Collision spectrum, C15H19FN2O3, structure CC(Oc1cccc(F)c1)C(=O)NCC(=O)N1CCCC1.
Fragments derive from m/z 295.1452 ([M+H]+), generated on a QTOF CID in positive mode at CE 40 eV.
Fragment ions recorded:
72.081 45 / 91.054 7 / 95.029 17 / 109.045 15 / 111.061 19 / 129.103 7 / 139.056 100
Collision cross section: 171.9
